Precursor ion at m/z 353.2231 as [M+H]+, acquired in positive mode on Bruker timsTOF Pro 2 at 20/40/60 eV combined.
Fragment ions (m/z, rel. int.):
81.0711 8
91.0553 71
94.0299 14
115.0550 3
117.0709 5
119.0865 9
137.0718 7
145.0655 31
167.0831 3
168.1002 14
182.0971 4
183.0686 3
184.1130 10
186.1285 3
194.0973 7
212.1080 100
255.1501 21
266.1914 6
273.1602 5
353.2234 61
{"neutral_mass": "352.2151", "precursor_ion": "C22H29N2O2+", "formula": "C22H28N2O2", "rdbe": "10", "smiles": "CC(Cc1ccccc1)n1cccc1C(=O)N1CCOCC12CCCC2"}
